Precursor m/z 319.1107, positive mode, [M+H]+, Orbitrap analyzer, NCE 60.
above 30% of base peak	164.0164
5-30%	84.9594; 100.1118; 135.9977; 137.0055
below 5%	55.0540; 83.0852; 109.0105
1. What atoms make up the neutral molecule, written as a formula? C16H18N2O3S
2. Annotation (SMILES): N1(C(=O)Cn2c(=O)sc3ccccc3c2=O)CCCCC1C
